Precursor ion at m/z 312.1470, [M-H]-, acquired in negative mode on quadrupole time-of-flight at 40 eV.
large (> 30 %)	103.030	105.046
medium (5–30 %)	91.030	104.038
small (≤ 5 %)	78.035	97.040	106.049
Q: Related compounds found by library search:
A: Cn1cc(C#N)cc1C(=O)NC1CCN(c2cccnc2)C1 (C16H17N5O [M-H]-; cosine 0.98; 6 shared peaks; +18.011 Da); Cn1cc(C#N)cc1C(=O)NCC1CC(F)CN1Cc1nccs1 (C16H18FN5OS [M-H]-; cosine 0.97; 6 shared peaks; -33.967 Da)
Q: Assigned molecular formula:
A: C16H19N5O2
Q: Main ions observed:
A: 105.046 C6H5N2-; 104.038 C6H4N2-; 103.030 C6H3N2-; 91.030 C5H3N2-; 78.035 C5H4N-
Q: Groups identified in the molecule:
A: amide, nitrile, imidazole
Q: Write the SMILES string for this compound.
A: C1(c2nccn2CC)OCCC1NC(=O)c1cc(C#N)cn1C
Q: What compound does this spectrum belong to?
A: 4-cyano-N-[(2S,3S)-2-(1-ethyl-1H-imidazol-2-yl)oxolan-3-yl]-1-methyl-1H-pyrrole-2-carboxamide
